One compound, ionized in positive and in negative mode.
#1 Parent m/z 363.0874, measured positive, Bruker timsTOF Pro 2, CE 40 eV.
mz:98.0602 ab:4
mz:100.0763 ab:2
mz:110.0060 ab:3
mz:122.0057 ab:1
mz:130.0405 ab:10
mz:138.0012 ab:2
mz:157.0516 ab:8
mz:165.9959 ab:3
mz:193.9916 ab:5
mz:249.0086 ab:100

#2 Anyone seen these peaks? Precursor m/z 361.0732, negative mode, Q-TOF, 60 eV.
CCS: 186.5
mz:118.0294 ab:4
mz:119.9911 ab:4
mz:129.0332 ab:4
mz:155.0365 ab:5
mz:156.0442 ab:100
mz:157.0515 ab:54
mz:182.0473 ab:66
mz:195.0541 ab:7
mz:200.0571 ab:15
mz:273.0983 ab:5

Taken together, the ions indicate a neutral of 362.0801 from 363.0874 as [M+H]+, 362.0805 from 361.0732 as [M-H]-.
Elemental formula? C14H14N6O4S
Q: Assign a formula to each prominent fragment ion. from the [M+H]+ precursor, 249.0086 C9H5N4O3S+, 193.9916 C8H4NO3S+, 165.9959 C7H4NO2S+, 157.0516 C8H5N4+, 98.0602 C5H8NO+
Best-matching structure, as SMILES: CN1CCC(NC(=O)c2ccc3c(c2)S(=O)(=O)Nc2ncnn2-3)C1=O
